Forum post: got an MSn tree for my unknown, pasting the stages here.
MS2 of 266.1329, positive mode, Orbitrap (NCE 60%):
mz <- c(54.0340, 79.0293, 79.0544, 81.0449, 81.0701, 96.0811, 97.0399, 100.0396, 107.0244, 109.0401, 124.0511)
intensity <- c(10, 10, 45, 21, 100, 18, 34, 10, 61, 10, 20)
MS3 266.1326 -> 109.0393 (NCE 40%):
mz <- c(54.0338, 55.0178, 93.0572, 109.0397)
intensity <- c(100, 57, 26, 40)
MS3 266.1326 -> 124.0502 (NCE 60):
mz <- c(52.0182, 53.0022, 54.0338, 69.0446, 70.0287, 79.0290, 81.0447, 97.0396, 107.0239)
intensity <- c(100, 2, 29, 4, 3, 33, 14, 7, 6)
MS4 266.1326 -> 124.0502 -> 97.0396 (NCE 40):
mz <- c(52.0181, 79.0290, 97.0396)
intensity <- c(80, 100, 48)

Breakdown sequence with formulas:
C13H20N3OS+ -(C8H15NS)-> C5H5N2O+
C13H20N3OS+ -(C8H14S)-> C5H6N3O+ -(CHN)-> C4H5N2O+
Which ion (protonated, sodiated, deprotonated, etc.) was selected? [M+H]+
Molecular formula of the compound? C13H19N3OS
Resolved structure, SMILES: CCSC1CCCC(NC(=O)c2cncnc2)C1
